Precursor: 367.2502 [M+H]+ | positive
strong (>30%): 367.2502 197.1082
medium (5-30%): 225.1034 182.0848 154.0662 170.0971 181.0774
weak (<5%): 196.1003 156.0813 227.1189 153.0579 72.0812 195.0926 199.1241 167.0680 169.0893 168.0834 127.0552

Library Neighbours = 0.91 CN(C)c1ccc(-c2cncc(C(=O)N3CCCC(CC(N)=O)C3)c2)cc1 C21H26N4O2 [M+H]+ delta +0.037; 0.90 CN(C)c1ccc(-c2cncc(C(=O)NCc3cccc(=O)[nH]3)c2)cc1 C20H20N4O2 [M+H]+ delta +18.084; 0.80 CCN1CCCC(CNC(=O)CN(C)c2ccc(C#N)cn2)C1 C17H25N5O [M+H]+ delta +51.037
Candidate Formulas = C22H30N4O (+2.6 ppm), C18H35FO6 (+3.2 ppm), C16H32F2N4O3 (-3.6 ppm), C22H35FOS (+10.0 ppm); 27 CHNOPSFCl formulas within 10 ppm
Formula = C22H30N4O
Smiles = CCN(C)CC1CCN(C(=O)c2cncc(-c3ccc(N(C)C)cc3)c2)C1
Name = 4-[5-(3-{[ethyl(methyl)amino]methyl}pyrrolidine-1-carbonyl)pyridin-3-yl]-N,N-dimethylaniline
Instrument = Bruker timsTOF Pro 2
Collision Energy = 20/40/60 eV combined
Ccs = 200.4
